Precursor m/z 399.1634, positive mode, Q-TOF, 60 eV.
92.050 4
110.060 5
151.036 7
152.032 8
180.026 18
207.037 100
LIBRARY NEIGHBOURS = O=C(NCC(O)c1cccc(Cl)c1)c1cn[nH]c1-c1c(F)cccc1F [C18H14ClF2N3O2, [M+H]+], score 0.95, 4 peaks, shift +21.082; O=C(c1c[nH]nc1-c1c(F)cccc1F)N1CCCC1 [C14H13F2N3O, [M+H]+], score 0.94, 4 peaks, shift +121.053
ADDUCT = [M+H]+
FORMULA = C21H20F2N4O2
FRAGMENTS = 207.037 C10H5F2N2O+; 110.060 C6H8NO+; 92.050 C6H6N+
GROUPS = amide; benzene ring; pyridine; piperidine; pyrazole; aryl fluoride
SMILES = C1(Oc2ccc(C)cn2)CCN(C(=O)c2c[nH]nc2-c2c(F)cccc2F)CC1
